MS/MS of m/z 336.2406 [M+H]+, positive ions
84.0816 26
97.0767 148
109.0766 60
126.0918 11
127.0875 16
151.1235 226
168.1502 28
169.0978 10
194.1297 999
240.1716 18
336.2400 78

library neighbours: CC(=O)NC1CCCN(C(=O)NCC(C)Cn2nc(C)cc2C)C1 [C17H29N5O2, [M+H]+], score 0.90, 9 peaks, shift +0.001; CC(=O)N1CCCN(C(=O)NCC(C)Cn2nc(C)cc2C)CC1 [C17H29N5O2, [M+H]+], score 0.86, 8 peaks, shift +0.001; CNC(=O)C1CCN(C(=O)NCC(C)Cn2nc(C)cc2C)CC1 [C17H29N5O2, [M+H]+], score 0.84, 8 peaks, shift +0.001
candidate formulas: C14H30FN5O3 (+0.2 ppm), C16H34ClN3O2 (-1.9 ppm), C17H29N5O2 (+3.6 ppm), C16H33NO6 (+7.6 ppm), C22H29N3 (-8.4 ppm); 10 CHNOPSFCl formulas within 10 ppm
formula: C17H29N5O2
smiles: CC(=O)N1CCC(NC(=O)NCC(C)Cn2nc(C)cc2C)CC1
instrument: Bruker timsTOF Pro 2
collision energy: 20/40/60 eV combined
ccs: 187.2
